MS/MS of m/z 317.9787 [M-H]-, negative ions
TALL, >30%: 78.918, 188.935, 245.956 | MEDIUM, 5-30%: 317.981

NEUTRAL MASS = 318.9855
FORMULA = C11H11BrFNO4
SMILES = O=C(O)CCNC(=O)COc1ccc(F)cc1Br
NAME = 3-[2-(2-bromo-4-fluorophenoxy)acetamido]propanoic acid
INSTRUMENT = Bruker timsTOF Pro 2
COLLISION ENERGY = 20 eV
CCS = 179.7
